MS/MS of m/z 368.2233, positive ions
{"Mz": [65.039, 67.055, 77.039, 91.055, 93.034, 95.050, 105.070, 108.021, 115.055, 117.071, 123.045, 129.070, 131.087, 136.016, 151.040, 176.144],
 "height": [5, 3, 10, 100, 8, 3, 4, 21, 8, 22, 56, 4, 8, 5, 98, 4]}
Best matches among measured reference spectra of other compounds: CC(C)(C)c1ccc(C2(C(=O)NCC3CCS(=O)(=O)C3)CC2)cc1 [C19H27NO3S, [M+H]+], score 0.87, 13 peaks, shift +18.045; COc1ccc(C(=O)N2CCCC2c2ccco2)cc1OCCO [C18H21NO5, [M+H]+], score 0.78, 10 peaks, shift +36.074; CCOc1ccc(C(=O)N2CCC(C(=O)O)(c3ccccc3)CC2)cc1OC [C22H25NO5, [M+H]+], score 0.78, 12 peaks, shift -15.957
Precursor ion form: [M+H]+
Neutral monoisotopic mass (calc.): 367.2147
Formula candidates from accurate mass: C23H29NO3 (+3.5 ppm), C18H27F2N5O (-6.4 ppm), C17H34FNO4S (-8.8 ppm); 33 CHNOPSFCl formulas within 10 ppm
Formula: C23H29NO3
Class-specific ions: 91.055 = benzyl/tropylium; 77.039 = phenyl
Functional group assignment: amide, methoxy, benzene ring, piperidine
Annotation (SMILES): COc1cc(C(=O)N2CCC(Cc3ccccc3)CC2)ccc1OC(C)C
Instrument: Bruker timsTOF Pro 2
CE: 60 eV
CCS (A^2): 201.9
